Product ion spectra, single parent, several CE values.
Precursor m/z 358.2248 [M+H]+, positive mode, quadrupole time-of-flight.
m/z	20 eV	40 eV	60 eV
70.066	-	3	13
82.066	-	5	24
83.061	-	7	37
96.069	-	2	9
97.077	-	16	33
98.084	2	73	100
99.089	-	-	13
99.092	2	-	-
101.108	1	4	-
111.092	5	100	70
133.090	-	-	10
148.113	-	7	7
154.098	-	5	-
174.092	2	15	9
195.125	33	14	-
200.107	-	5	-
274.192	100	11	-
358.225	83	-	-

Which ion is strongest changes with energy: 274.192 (C16H24N3O+) at the low end, 98.084 (C5H10N2+) at the high end.
Give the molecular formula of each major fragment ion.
274.192 C16H24N3O+, 195.125 C9H15N4O+, 174.092 C11H12NO+, 111.092 C6H11N2+, 98.084 C5H10N2+, 97.077 C5H9N2+, 83.061 C4H7N2+, 82.066 C5H8N+
Which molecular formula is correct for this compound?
C19H27N5O2
What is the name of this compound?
2-{4-[(3-methyl-1,2,4-oxadiazol-5-yl)methyl]piperazin-1-yl}-N-[2-(propan-2-yl)phenyl]acetamide
In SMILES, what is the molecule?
c1ccc(C(C)C)c(NC(=O)CN2CCN(Cc3nc(C)no3)CC2)c1
